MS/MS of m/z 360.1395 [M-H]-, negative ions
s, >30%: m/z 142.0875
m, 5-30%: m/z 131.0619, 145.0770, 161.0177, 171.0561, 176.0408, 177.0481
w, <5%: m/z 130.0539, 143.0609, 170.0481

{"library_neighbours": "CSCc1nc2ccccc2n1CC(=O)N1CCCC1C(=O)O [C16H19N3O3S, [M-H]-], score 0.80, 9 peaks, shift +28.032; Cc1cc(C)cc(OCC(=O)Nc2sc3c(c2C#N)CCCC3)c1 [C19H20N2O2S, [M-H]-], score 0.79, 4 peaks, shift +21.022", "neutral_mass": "361.1460", "candidate_formulas": "C18H23N3O3S (+2.1 ppm), C10H27N5O5S2 (+3.9 ppm), C11H26ClFN5O3P (+6.1 ppm), C18H26ClF2NS (+7.0 ppm), C15H19N7O4 (-8.5 ppm); 78 CHNOPSFCl formulas within 10 ppm", "formula": "C18H23N3O3S", "fragments": "177.0481 C9H9N2S-, 171.0561 C10H7N2O-, 161.0177 C8H5N2S-, 145.0770 C9H9N2-, 142.0875 C7H12NO2-, 131.0619 C8H7N2-, 130.0539 C8H6N2-", "groups": "carboxylic acid; amide; thioether; benzene ring; imidazole", "smiles": "O=C(O)C1(NC(=O)Cn2c(CSC)nc3ccccc32)CCCCC1", "instrument": "Bruker timsTOF Pro 2", "collision_energy": "40 eV", "ccs": "191.8"}
